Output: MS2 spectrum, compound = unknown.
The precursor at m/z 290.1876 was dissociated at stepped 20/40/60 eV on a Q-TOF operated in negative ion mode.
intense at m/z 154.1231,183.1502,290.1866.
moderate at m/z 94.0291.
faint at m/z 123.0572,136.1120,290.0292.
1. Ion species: [M-H]-
2. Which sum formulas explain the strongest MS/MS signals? 183.1502 C10H19N2O-; 154.1231 C9H16NO-; 123.0572 C6H7N2O-; 94.0291 C5H4NO-
3. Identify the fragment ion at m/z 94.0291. C5H4NO-
4. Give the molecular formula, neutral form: C16H25N3O2
5. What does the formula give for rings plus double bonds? 6
6. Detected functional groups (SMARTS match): amide, primary amine, pyridine
7. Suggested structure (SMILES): C1CCCCCC1C(CN)C(=O)NCc1ccc[nH]c1=O
8. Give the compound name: 3-amino-2-cycloheptyl-N-[(2-oxo-1,2-dihydropyridin-3-yl)methyl]propanamide
